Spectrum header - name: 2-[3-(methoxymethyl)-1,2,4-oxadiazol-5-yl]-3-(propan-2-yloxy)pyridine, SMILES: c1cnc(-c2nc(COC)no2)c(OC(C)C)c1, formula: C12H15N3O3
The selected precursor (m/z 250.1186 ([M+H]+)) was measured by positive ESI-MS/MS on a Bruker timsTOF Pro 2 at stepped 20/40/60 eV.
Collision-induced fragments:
- 122.024 <1000>
- 94.029 <608>
- 176.046 <123>
- 87.056 <97>
- 146.060 <83>
- 164.071 <59>
- 122.061 <41>
- 208.072 <39>
